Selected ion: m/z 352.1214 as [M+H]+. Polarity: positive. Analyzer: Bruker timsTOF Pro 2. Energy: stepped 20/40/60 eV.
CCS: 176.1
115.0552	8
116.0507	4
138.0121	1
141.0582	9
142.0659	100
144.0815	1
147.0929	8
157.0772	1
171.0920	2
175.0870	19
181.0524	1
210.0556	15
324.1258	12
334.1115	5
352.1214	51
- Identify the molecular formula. C20H18ClN3O
- Give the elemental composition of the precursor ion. C20H19ClN3O+
- Write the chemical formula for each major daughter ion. 210.0556 C10H11ClN2O+, 175.0870 C10H11N2O+, 142.0659 C10H8N+
- Give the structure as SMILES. O=C1NCCN(Cc2cccc3cccnc23)C1c1ccccc1Cl
- Any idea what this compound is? 3-(2-chlorophenyl)-4-[(quinolin-8-yl)methyl]piperazin-2-one
